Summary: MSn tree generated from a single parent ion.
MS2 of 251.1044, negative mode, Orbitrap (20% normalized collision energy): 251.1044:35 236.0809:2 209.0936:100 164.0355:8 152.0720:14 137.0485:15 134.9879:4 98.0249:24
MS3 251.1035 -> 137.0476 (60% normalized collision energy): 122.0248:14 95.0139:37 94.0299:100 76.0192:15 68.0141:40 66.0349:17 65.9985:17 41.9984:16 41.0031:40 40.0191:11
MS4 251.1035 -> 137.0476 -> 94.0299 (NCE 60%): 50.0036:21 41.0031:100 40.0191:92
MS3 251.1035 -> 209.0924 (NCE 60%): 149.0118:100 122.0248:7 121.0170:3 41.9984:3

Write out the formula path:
C12H15N2O4- -(C5H8NO2)-> C7H7NO2- -(C2H3O)-> C5H4NO-
C12H15N2O4- -(C2H2O)-> C10H13N2O3-
1. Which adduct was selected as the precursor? [M-H]-
2. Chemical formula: C12H16N2O4
3. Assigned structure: CC(=O)NCC(=O)Nc1cc(OC)ccc1OC
